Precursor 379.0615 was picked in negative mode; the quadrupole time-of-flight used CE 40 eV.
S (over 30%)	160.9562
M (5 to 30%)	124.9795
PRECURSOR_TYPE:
[M-H]-
Based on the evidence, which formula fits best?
C18H18Cl2N2O3
Write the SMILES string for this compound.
O=C(O)c1cccnc1CN1CCCC(Oc2ccc(Cl)c(Cl)c2)C1
